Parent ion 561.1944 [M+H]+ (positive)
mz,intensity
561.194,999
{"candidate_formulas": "C30H26F2N4O5 (0.0 ppm), C25H32N6O5S2 (-0.8 ppm), C24H32Cl2F2N6O3 (-1.7 ppm), C16H37ClF3N8O2PS2 (+2.2 ppm), C31H35Cl2FO4 (-4.5 ppm); 316 CHNOPSFCl formulas within 5 ppm", "formula": "C30H26F2N4O5", "instrument": "Orbitrap ID-X", "collision_energy": "20% (normalized)"}
